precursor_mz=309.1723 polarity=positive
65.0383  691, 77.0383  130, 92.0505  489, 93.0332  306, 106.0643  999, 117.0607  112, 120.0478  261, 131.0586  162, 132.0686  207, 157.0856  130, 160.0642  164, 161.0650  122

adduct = [M+H]+
neutral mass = 308.1637
candidate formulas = C10H22ClFN8 (+3.3 ppm), C18H20N4O (+4.3 ppm), C10H21F5N4O (+4.8 ppm), C14H25FO6 (+4.9 ppm); 23 CHNOPSFCl formulas within 10 ppm
formula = C18H20N4O
fragments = 132.0686 C8H8N2+, 131.0586 C8H7N2+, 106.0643 C7H8N+
rdbe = 11
smiles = Cc1ncc(C(=O)NC2Cc3ccccc3C2N)c(C2CC2)n1
instrument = Bruker timsTOF Pro 2
collision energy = 60 eV
ccs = 181.3
